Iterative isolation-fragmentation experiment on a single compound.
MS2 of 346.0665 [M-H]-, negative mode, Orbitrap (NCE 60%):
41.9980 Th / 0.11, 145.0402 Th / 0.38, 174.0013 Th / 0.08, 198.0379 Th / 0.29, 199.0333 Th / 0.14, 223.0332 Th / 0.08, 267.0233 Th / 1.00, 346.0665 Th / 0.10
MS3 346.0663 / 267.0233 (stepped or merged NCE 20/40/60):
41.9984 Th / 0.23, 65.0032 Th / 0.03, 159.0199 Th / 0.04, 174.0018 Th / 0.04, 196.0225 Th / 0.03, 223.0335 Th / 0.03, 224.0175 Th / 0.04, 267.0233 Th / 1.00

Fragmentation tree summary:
C19H12N3O2S-, minus C5H5N gives C14H7N2O2S-
Question: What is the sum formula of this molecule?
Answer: C19H13N3O2S
Question: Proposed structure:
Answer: O=C(Nc1ccc(-c2nc3ccccc3s2)c(O)c1)c1cccnc1
